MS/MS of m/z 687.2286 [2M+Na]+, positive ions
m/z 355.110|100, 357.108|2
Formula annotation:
C17H20N2O3S
Which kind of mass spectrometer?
Bruker timsTOF Pro 2
Collision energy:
stepped 20/40/60 eV
Collision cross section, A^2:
254.6
